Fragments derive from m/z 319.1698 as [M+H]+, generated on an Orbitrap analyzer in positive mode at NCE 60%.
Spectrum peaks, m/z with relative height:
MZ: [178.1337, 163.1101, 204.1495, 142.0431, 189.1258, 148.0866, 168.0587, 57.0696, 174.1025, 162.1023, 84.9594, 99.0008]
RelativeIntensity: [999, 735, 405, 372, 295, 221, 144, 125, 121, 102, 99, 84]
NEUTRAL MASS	318.1627
PRECURSOR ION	C15H23N6S+
FRAGMENTS	204.1495 C12H18N3+, 189.1258 C11H15N3+, 178.1337 C10H16N3+, 168.0587 C7H10N3S+, 163.1101 C9H13N3+, 148.0866 C8H10N3+, 142.0431 C5H8N3S+, 57.0696 C4H9+
DIAGNOSTIC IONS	57.0696 = butyl cation
FORMULA	C15H22N6S
RDBE	8
GROUPS	aniline nitrogen, piperazine
SMILES	CC(C)(C)c1ccc(N2CCN(c3nnc(C)s3)CC2)nn1
